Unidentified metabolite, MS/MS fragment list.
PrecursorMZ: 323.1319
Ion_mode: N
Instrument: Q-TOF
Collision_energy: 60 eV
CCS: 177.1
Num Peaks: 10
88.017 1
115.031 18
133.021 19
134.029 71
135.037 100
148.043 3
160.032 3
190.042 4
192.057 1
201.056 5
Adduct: [M-H]-
Formula: C18H17FN4O
Smiles: NC1CN(C(=O)c2cc(F)cc3[nH]cnc23)CC1c1ccccc1
